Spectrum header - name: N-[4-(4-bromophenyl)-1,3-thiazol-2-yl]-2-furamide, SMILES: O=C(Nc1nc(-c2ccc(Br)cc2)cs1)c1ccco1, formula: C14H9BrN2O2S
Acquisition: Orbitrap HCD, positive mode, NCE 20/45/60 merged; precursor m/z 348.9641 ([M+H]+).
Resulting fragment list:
348.9640[86.4%]
330.9538[15.5%]
280.9385[3.1%]
255.9430[2.9%]
202.0196[3.0%]
177.0243[2.0%]
175.0086[2.0%]
159.0135[12.4%]
95.0125[100.0%]
